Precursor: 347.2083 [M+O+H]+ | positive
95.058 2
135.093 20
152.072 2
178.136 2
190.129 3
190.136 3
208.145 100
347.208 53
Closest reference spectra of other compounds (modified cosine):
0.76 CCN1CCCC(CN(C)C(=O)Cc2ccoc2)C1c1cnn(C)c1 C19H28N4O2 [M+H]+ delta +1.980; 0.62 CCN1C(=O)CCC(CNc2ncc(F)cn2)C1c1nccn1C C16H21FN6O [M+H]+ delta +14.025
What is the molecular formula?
C18H26N4O2
Note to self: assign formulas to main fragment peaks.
208.145 C11H18N3O+; 135.093 C8H11N2+
What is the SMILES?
n1cc(C2C(CN(C)C(=O)Cc3ccoc3)CCCN2C)cn1C
Instrument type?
Bruker timsTOF Pro 2
Energy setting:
20 eV
CCS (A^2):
175.9
